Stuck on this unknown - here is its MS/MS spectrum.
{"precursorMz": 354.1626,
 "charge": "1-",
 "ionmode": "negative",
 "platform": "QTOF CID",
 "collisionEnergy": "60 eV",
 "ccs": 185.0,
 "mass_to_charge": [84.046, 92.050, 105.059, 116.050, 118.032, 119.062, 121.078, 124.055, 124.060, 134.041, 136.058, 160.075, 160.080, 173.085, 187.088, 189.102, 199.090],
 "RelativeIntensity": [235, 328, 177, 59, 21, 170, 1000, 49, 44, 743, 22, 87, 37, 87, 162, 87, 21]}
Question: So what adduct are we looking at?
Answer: [M-H]-
Question: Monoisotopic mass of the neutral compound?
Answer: 355.1696
Question: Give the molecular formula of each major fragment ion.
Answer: 134.041 C8H5FN-, 92.050 C6H6N-, 84.046 C4H6NO-
Question: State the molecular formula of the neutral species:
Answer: C20H22FN3O2
Question: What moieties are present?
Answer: amide, aniline nitrogen, benzene ring, aryl fluoride
Question: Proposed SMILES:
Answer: c1(C)cc(F)ccc1NCC(=O)NCc1cccc(NC(=O)C2CC2)c1
Question: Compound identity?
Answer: N-[3-({2-[(4-fluoro-2-methylphenyl)amino]acetamido}methyl)phenyl]cyclopropanecarboxamide
